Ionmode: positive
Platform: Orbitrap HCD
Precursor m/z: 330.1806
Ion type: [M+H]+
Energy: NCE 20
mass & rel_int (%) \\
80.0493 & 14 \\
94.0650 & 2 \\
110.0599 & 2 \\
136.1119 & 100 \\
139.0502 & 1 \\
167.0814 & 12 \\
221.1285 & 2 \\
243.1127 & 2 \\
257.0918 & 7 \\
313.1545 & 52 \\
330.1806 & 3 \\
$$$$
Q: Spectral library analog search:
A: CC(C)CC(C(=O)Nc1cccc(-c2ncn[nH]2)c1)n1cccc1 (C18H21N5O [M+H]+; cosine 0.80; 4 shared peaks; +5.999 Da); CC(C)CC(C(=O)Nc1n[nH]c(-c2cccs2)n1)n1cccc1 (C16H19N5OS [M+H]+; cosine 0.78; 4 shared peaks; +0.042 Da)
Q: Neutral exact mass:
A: 329.1739
Q: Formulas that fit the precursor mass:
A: C18H23N3O3 (-1.9 ppm), C9H25FN7O3P (-2.2 ppm), C11H20FN9O2 (+2.8 ppm), C11H23N9OS (-4.0 ppm); 18 CHNOPSFCl formulas within 5 ppm
Q: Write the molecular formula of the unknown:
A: C18H23N3O3
Q: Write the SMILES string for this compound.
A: NC(=O)c1ccc(OC)c(NC(=O)C(CC(C)C)n2cccc2)c1
